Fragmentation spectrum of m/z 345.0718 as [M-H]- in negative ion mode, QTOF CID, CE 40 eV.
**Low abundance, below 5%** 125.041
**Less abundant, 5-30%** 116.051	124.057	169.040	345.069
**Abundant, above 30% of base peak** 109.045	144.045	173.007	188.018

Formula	C17H15FN2O3S
Smiles	Cc1cc(S(=O)(=O)NCc2cc(=O)[nH]c3ccccc23)ccc1F
